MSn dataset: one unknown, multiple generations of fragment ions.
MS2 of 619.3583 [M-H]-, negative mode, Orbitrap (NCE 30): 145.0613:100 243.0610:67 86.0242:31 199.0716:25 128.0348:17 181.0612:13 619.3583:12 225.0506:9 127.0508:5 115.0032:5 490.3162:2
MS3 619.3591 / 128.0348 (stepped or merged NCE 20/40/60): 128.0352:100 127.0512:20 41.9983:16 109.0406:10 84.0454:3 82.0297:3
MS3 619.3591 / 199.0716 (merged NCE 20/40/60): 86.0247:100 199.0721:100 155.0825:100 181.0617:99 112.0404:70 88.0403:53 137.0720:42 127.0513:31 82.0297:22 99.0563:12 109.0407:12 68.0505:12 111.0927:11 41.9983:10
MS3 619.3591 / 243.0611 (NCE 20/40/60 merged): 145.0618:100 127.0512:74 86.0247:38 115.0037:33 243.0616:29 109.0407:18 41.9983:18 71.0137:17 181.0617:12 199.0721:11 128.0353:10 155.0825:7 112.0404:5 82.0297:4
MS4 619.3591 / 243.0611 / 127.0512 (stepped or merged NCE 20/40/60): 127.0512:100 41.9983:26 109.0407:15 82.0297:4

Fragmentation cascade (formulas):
C33H51N2O9-, minus C28H45NO6 gives C5H6NO3-
C33H51N2O9-, minus C25H40O5 gives C8H11N2O4-
C33H51N2O9-, minus C24H40O3 gives C9H11N2O6-, minus C4H4O4 gives C5H7N2O2-
FORMULA	C33H52N2O9
SMILES	CC(CCC(=O)O)C1CCC2C3CCC4CC(OC(=O)C(CC(=O)O)NC(=O)CCC(N)C(=O)O)CCC4(C)C3CCC12C
NAME	GSTO-IN-2
